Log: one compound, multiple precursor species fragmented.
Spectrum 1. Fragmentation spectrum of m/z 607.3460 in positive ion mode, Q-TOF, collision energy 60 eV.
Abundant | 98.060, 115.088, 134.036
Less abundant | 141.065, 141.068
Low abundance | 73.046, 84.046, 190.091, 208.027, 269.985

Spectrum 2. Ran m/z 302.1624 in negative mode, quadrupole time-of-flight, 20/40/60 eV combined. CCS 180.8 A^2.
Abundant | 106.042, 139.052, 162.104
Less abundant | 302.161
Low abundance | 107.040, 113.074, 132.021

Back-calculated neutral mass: 303.1694 from 607.3460 as [2M+H]+; 303.1697 from 302.1624 as [M-H]-.
{"formula": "C15H21N5O2", "fragments": "from the [M-H]- precursor, 162.104 C9H12N3-; 139.052 C6H7N2O2-; 106.042 C5H4N3-", "smiles": "CC(C)(C)n1cc(C#N)cc1NC(=O)NCC1CCC(=O)N1"}
